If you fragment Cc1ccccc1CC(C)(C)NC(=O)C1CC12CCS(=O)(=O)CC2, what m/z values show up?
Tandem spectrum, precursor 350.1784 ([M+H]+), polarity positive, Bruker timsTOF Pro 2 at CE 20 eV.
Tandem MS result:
204.069 100 C8H14NO3S+; 187.043 49 C8H11O3S+; 147.117 24 C11H15+; 350.180 23 C19H28NO3S+; 159.048 14 C7H11O2S+; 105.071 11 C8H9+; 93.071 5 C7H9+
Ion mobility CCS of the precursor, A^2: 180.5
